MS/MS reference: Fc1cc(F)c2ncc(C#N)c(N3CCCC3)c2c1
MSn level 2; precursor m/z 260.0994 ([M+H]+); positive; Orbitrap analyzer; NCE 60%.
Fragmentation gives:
mzs = { 55.0540, 164.0303, 171.0351, 178.0347, 189.0456, 190.0335, 191.0413, 198.0458, 204.0503, 205.0570, 206.0521, 217.0449, 218.0523, 231.0605, 232.0681, 244.0679 };
intensities = { 16, 8, 13, 4, 8, 4, 12, 75, 11, 6, 18, 8, 100, 2, 5, 3 };
assignment = ["C4H7+", "C9H4F2N+", "C10H4FN2+", "", "", "C10H4F2N2+", "C10H5F2N2+", "C11H5FN3+", "", "C11H7F2N2+", "C10H6F2N3+", "C11H5F2N3+", "C11H6F2N3+", "C12H7F2N3+", "C12H8F2N3+", "C13H8F2N3+"]
